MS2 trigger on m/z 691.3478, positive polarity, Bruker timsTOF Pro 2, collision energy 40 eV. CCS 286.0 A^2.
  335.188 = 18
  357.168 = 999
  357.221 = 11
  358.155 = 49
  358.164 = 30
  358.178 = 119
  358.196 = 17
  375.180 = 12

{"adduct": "[2M+Na]+", "formula": "C20H22N4O", "fragments": "357.168 C20H22N4NaO+"}
